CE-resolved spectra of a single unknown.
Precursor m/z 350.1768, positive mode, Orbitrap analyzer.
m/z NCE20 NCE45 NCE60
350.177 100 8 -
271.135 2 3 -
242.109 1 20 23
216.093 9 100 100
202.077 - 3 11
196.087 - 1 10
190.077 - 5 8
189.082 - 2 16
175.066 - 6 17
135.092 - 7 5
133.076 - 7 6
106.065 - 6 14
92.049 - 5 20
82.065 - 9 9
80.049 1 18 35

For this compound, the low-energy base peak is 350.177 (C20H21FN5+) and the high-energy base peak is 216.093 (C12H11FN3+).
Fragmented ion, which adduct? [M+H]+
Which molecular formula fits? C20H20FN5
Report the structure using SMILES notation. Fc1c(-c2ccccc2)ncnc1N1CCN(Cc2ccncc2)CC1
